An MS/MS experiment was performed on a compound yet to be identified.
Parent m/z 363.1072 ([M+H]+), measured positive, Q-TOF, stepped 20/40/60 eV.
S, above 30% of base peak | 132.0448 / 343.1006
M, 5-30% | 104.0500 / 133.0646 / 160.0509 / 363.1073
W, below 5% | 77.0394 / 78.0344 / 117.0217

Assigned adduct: [M+H]+. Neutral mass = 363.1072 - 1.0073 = 362.0999 Da.
Taking C17H13F3N4O2 from the 121 candidates at 10 ppm (+2.4 ppm error, RDBE 12).
What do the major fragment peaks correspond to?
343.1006 C17H13F2N4O2+, loss of hydrogen fluoride (FH)
160.0509 C8H6N3O+, loss of C9H8F3NO
132.0448 C8H6NO+, loss of C9H8F3N3O
104.0500 C7H6N+, loss of C10H8F3N3O2
The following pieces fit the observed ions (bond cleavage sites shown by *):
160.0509 *C(=O)c1ccc2c(c1)nnn2C
132.0448 *c1ccc2c(c1)N(*)CCO2
Correct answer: Cn1nnc2cc(C(=O)N3CCOc4ccc(C(F)(F)F)cc43)ccc21 with formula C17H13F3N4O2
